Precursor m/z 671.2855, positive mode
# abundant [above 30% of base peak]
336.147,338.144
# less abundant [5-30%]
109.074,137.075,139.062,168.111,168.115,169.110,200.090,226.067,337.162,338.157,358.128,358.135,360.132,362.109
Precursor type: [2M+H]+. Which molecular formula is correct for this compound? C17H22ClN3O2. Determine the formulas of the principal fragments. 336.147 C17H23ClN3O2+; 168.115 C8H14N3O+; 109.074 C6H9N2+. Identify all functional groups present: amide, methoxy, benzene ring, pyrazole, aryl chloride. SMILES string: C(COC)(c1ccc(Cl)cc1)N(C)C(=O)Cc1c(C)n[nH]c1C. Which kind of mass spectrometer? Bruker timsTOF Pro 2. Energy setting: stepped 20/40/60 eV. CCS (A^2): 259.7.
